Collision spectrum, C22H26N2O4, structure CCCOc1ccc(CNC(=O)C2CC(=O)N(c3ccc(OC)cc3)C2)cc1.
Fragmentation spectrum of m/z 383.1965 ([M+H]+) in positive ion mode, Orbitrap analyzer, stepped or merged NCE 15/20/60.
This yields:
dominant (over 30%):
107.0486 149.0955
intermediate (5 to 30%):
136.0752 383.1961
minor (up to 5%):
247.1073
